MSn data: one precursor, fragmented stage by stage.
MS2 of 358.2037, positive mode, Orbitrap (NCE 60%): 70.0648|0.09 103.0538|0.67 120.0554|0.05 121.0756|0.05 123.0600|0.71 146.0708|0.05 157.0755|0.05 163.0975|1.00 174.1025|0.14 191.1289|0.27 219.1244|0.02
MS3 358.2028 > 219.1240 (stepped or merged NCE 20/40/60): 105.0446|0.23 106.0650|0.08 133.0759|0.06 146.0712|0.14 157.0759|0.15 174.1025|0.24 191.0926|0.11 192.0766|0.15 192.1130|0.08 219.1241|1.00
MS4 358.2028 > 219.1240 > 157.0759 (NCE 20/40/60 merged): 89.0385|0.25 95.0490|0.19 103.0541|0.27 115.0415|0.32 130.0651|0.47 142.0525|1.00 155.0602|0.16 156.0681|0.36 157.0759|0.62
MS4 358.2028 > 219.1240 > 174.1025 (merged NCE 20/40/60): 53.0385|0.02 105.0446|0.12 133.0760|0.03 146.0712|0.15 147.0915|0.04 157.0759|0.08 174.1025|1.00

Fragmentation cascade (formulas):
C19H25FN5O+ -(C8H10FN)-> C11H15N4O+ -(CH6N2O)-> C10H9N2+
C19H25FN5O+ -(C8H10FN)-> C11H15N4O+ -(CH3NO)-> C10H12N3+
Which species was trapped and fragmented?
[M+H]+
Which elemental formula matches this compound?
C19H24FN5O
Putative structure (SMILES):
Cc1nc(C(N)=O)nc(N2CCC(NC(C)c3ccccc3F)C2)c1C
